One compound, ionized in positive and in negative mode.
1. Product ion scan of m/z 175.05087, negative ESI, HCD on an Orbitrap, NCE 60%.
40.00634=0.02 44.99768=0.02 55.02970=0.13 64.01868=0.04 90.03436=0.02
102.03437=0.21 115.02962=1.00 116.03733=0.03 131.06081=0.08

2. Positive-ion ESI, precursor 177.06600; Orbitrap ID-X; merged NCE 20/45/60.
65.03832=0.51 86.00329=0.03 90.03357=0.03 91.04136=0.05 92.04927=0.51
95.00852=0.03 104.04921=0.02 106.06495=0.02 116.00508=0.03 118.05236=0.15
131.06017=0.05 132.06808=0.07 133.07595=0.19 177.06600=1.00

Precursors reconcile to 176.0581 from 175.05087 as [M-H]-, 176.0587 from 177.06600 as [M+H]+.
Q: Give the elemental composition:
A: C9H8N2O2
Q: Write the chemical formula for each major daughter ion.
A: from the [M+H]+ precursor, 133.07595 C8H9N2+, 132.06808 C8H8N2+, 131.06017 C8H7N2+, 118.05236 C7H6N2+
Q: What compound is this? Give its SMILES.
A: Cn1nc2ccccc2c1C(=O)O
